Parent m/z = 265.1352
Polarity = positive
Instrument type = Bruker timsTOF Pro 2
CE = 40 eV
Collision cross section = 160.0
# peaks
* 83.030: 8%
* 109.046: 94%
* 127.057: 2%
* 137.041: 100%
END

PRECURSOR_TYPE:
[M+H]+
What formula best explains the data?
C14H17FN2O2
Candidate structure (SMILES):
Cc1cc(F)cc(C(=O)N2CC(C)C(C(N)=O)C2)c1
